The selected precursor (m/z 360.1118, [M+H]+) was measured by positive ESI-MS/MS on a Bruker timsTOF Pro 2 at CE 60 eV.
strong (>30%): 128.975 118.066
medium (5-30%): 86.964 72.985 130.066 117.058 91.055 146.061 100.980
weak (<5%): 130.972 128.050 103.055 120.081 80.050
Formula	C18H18ClN3O3
Smiles	O=C(NCC1CC(=O)N(C2CC2)C1c1cccnc1)c1ccoc1Cl
